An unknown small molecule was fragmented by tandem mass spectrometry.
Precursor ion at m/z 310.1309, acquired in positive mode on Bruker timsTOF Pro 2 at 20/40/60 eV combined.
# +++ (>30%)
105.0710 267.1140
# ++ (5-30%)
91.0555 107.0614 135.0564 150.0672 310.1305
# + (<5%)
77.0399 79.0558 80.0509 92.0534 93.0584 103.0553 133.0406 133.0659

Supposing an [M+H]+ ion, M works out to 310.1309 - 1.0073 = 309.1236 Da.
Got 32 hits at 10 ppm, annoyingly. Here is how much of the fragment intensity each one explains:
C16H15N5O2 +3.4 ppm, 94%
C13H19ClF3N3 +5.4 ppm, 82%
C11H15F4N5O +7.6 ppm, 94%
Coverage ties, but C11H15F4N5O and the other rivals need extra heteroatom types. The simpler C16H15N5O2 is right (+3.4 ppm; RDBE 12).
Fragment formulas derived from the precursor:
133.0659 C9H9O+, loss of C7H7N5O
105.0710 C8H9+, loss of C8H7N5O2
103.0553 C8H7+, loss of C8H9N5O2
93.0584 C6H7N+, loss of C10H9N4O2
91.0555 C7H7+, loss of C9H9N5O2; benzyl/tropylium
79.0558 C6H7+, loss of C10H9N5O2
77.0399 C6H5+, loss of C10H11N5O2; phenyl
Matched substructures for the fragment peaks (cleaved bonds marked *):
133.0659 *C(=O)CCc1ccccc1
105.0710 *CCc1ccccc1
103.0553 *CCc1ccccc1
93.0584 *Nc1ccc(*)cc1
ID: O=C(CCc1ccccc1)Nc1ccc(-n2nn[nH]c2=O)cc1  FORMULA: C16H15N5O2
